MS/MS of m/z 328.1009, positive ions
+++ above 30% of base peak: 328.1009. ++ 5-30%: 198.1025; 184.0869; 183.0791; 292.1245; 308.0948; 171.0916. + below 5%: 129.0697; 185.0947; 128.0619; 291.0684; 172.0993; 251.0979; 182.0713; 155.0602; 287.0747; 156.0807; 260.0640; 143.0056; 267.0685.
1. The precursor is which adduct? [M+H]+
2. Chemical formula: C18H15ClFN3
3. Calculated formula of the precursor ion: C18H16ClFN3+
4. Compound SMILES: Cc1ccc2c(c1)-c1cc(C)nn1C(c1c(F)cccc1Cl)N2
5. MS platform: Orbitrap ID-X, MSn scans merged into one pseudo-MS2
6. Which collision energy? merged NCE 20/40/45/60
